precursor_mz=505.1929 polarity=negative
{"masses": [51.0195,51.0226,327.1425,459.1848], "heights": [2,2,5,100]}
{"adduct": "[M+HCOO]-", "candidate_formulas": "C21H32O11 (+0.5 ppm), C14H32N6O9S (-1.0 ppm), C13H27F3N10O3S (+1.4 ppm); 108 CHNOPSFCl formulas within 5 ppm", "formula": "C21H32O11", "np_class": "Shikimates and Phenylpropanoids > Phenylethanoids (C6-C2) > Phenylethanoids", "smiles": "O(C(C)CCc1ccc(O)cc1)C1OC(COC2OC(CO)C(O)C2O)C(O)C(O)C1O", "name": "6''-Arabinosylrhododendrin", "instrument": "Orbitrap ID-X", "collision_energy": "NCE 15"}
